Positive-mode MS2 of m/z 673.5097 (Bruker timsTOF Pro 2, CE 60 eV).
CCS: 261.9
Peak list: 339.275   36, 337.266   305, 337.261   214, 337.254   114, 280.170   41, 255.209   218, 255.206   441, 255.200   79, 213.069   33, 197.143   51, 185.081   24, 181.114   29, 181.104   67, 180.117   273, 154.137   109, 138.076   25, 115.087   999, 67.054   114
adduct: [2M+H]+
precursor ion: C36H65N8O4+
fragments: 337.261 C18H33N4O2+; 255.206 C14H27N2O2+; 115.087 C5H11N2O+; 67.054 C5H7+
formula: C18H32N4O2
groups: alcohol, urea, imidazole
name: 1-(2-cyclohexyl-1-hydroxypropan-2-yl)-3-[2-methyl-3-(2-methyl-1H-imidazol-1-yl)propyl]urea
smiles: Cc1nccn1CC(C)CNC(=O)NC(C)(CO)C1CCCCC1
